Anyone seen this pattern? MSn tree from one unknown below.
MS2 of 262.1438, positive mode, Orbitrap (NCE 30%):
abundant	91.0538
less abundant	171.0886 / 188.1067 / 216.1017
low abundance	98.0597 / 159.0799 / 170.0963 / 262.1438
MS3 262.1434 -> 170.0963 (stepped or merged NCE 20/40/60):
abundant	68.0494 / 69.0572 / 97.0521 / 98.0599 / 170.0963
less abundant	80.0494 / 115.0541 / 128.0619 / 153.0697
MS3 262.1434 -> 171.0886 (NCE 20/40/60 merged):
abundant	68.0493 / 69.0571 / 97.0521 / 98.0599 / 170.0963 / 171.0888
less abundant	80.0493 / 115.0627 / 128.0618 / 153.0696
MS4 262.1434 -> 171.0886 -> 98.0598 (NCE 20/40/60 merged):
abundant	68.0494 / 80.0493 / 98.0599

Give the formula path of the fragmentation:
C15H20NO3+ -(C3H8O3)-> C12H12N+
C15H20NO3+ -(C7H7)-> C8H13NO3+ -(C3H5O2)-> C5H8NO+
{"adduct": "[M+H]+", "formula": "C15H19NO3", "smiles": "CCOC(=O)C1CCN(Cc2ccccc2)CC1=O", "name": "Ethyl 1-benzyl-3-oxopiperidine-4-carboxylate"}
